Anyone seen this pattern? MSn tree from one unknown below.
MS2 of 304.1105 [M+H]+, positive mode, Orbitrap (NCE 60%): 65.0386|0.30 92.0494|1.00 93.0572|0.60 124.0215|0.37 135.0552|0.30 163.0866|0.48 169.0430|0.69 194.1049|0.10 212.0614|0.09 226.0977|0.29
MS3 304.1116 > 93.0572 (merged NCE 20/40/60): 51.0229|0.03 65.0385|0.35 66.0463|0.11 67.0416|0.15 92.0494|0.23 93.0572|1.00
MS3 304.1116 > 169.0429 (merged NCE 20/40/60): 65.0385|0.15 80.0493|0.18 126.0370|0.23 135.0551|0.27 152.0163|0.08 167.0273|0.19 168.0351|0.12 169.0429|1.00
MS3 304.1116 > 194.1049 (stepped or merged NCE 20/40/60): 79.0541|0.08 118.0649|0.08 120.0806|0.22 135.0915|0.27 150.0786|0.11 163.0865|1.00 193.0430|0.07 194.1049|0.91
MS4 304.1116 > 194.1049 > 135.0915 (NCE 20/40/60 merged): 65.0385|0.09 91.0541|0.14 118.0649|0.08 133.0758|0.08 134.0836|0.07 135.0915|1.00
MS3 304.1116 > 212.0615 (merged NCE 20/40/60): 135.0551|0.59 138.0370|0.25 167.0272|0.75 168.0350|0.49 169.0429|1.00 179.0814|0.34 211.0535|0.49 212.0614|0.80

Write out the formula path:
C15H18N3O2S+ -(C9H11N2O2S)-> C6H7N+
C15H18N3O2S+ -(C8H9NO)-> C7H9N2OS+
C15H18N3O2S+ -(C6H6N)-> C9H12N2O2S+
What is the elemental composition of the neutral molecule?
C15H17N3O2S
Translate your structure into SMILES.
O=c1nc(SCc2ccncc2)c2c(n1CCO)CCC2
